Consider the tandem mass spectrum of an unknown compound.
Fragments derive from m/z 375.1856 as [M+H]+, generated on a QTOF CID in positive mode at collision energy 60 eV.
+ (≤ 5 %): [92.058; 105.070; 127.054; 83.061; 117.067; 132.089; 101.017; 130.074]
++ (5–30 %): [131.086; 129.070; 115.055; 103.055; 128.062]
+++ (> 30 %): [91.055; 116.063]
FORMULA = C19H26N4O2S
SMILES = Cc1nc(S(=O)(=O)N2CCN(Cc3ccccc3C3CC3)CC2)cn1C
